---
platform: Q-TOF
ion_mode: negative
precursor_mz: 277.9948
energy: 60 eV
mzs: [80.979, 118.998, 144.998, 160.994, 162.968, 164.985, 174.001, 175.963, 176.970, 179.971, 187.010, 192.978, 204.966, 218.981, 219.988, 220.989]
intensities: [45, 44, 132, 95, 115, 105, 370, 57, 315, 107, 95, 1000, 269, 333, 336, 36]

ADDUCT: [M-H]-
CANDIDATE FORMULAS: C12H9NO3S2 (-1.1 ppm), C6H12Cl2FN3O2S (+3.4 ppm), C5H12ClFN3O3PS (+4.0 ppm), C9H8ClF2N3OS (-8.6 ppm); 46 CHNOPSFCl formulas within 10 ppm
FORMULA: C12H9NO3S2
PRECURSOR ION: C12H8NO3S2-
FRAGMENTS: 219.988 C10H6NOS2-; 218.981 C10H5NOS2-; 204.966 C9H3NOS2-; 175.963 C8H2NS2-
RDBE: 9
SMILES: Cc1nc2c(cc(OCC(=O)O)c3ccsc32)s1
NAME: 2-({4-methyl-5,12-dithia-3-azatricyclo[7.3.0.0,2,6]dodeca-1(9),2(6),3,7,10-pentaen-8-yl}oxy)acetic acid
